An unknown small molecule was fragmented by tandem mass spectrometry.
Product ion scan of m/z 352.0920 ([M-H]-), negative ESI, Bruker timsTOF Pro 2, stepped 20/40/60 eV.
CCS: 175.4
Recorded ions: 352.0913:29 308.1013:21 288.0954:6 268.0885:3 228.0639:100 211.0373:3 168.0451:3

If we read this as [M-H]-, the neutral should be 352.0920 + 1.0073 = 353.0993 Da.
For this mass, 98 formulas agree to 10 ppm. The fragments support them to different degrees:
C11H12FN9O4 -1.0 ppm, 100%
C16H14F3N3O3 +1.6 ppm, 100%
C14H11N9O3 +2.2 ppm, 100%
On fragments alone C16H14F3N3O3 and C14H11N9O3 are a draw. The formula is C16H14F3N3O3 (+1.6 ppm, RDBE 10).
What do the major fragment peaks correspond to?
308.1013 C15H13F3N3O-, loss of carbon dioxide (CO2)
288.0954 C15H12F2N3O-, loss of CHFO2
268.0885 C15H11FN3O-, loss of CH2F2O2
228.0639 C11H9F3NO-, loss of C5H4N2O2
Fragments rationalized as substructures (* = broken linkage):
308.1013 *Cn1ccc(NC(=O)C2CC2c2ccccc2C(F)(F)F)n1
228.0639 *NC(=O)C1CC1c1ccccc1C(F)(F)F
Spectrum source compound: O=C(O)Cn1ccc(NC(=O)C2CC2c2ccccc2C(F)(F)F)n1, C16H14F3N3O3.
Chiral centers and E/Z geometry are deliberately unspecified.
